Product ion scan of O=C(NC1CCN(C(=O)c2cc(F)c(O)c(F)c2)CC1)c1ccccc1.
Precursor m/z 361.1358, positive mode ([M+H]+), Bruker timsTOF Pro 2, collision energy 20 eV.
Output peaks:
77.040[0.051]
84.082[0.047] (C5H10N+)
105.034[1.000]
157.010[0.121] (C7H3F2O2+)
205.134[0.127] (C12H17N2O+)
239.100[0.074] (C12H13F2N2O+)
240.084[0.167] (C12H12F2NO2+)
361.137[0.460] (C19H19F2N2O3+)
